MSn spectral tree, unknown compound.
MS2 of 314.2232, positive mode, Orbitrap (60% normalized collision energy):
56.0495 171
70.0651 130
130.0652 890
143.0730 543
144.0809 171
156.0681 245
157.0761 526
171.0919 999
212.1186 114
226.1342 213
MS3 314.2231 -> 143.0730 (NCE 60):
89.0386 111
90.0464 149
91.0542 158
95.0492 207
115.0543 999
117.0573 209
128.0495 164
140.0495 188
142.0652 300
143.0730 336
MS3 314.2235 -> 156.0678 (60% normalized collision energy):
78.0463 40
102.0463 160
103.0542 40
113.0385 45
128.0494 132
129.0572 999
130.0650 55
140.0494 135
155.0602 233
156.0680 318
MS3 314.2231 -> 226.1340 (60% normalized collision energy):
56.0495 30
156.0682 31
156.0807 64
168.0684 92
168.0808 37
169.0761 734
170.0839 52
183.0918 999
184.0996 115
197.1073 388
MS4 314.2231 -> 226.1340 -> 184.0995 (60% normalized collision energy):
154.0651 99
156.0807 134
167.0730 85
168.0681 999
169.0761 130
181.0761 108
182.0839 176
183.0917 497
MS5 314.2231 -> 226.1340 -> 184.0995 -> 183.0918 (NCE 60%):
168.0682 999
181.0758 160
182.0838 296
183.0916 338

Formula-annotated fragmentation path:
C19H28N3O+ -(C9H20NO)-> C10H8N2+
C19H28N3O+ -(C5H12O)-> C14H16N3+ -(C2H4N)-> C12H12N2+ -(H)-> C12H11N2+
adduct	[M+H]+
formula	C19H27N3O
smiles	CC(C)(C)C(O)CN1CCN(c2ccnc3ccccc23)CC1
